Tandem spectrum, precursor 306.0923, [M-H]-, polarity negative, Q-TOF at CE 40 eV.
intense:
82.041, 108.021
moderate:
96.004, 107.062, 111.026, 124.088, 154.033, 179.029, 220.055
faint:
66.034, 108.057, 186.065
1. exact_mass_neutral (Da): 307.0991
2. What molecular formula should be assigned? C14H17N3O3S
3. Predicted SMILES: CC(C(=O)Nc1ccn(C(C)(C)C(=O)O)n1)c1cccs1
